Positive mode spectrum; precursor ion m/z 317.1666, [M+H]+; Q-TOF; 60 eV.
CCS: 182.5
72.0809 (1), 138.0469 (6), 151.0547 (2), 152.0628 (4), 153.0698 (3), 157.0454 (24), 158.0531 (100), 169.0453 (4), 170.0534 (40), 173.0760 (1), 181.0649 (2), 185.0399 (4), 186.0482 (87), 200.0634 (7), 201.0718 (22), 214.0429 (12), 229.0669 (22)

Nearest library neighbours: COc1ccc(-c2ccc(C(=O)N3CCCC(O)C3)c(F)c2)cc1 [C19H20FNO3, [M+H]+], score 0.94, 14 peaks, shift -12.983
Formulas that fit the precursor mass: C18H21FN2O2 (+2.0 ppm), C21H20N2O (+5.6 ppm), C11H26FN2O5P (+9.4 ppm); 33 CHNOPSFCl formulas within 10 ppm
Proposed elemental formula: C18H21FN2O2
Annotated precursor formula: C18H22FN2O2+
Structure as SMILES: COc1ccc(-c2ccc(C(=O)N(C)C(C)CN)c(F)c2)cc1
